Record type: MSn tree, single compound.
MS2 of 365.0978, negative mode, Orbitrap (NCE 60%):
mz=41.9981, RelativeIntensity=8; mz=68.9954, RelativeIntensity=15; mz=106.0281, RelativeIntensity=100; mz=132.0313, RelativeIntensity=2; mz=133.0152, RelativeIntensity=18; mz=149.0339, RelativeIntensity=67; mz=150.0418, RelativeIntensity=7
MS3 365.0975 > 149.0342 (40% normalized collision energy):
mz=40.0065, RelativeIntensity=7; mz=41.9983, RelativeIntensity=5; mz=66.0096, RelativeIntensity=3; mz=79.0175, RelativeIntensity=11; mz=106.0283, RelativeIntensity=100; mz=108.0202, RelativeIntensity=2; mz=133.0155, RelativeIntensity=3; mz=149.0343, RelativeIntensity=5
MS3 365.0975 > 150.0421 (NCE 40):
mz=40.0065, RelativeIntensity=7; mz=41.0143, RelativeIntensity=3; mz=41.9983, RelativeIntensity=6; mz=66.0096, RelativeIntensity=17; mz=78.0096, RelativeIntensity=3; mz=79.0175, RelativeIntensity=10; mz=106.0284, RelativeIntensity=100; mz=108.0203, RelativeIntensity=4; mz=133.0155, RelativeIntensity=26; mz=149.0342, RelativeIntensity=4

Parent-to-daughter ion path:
C15H12F3N6O2- -(C10H9F3NO)-> C5H3N5O-
C15H12F3N6O2- -(C10H8F3NO)-> C5H4N5O-
1. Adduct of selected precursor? [M-H]-
2. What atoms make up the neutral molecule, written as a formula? C15H13F3N6O2
3. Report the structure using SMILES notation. O(Cc1ccc(CNC(=O)C(F)(F)F)cc1)c1nc(N)nc2nc[nH]c12
